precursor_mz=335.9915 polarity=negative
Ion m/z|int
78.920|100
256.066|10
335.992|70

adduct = [M-H]-
formula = C11H16BrNO4S
fragments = 256.066 C11H14NO4S-; 78.920 Br-
groups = sulfonamide, furan, aryl bromide
smiles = CC1CC(CNS(=O)(=O)c2ccc(Br)o2)CCO1
instrument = Bruker timsTOF Pro 2
collision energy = 20/40/60 eV combined
ccs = 168.0
